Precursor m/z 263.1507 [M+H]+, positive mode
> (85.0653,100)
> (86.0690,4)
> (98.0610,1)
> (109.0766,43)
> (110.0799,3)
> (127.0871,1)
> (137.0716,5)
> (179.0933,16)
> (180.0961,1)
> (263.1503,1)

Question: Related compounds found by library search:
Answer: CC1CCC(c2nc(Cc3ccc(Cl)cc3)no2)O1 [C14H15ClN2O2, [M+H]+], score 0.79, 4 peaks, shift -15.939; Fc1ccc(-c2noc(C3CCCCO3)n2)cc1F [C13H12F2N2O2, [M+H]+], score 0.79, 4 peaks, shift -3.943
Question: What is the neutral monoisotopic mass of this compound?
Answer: 262.1430
Question: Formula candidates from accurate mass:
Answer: C13H18N4O2 (+1.7 ppm), C13H26OS2 (+3.5 ppm), C8H19ClN8 (+5.0 ppm), C12H23ClN2O2 (-5.3 ppm); 8 CHNOPSFCl formulas within 10 ppm
Question: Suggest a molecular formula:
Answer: C13H18N4O2
Question: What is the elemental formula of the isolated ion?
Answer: C13H19N4O2+
Question: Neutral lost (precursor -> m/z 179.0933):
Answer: C5H8O
Question: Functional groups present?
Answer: methoxy, pyrazole
Question: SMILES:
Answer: COC1(c2noc(Cn3nc(C)cc3C)n2)CCC1
Question: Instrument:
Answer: Bruker timsTOF Pro 2
Question: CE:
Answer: 20 eV
Question: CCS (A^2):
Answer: 162.1
